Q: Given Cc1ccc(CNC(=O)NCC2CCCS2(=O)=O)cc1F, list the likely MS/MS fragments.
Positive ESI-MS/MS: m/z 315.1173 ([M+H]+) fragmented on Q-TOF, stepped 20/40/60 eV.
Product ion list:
Weak (up to 5%) | 85.011, 103.055
Medium (5 to 30%) | 123.061, 133.033
Strong (over 30%) | 150.059
Collision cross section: 167.2
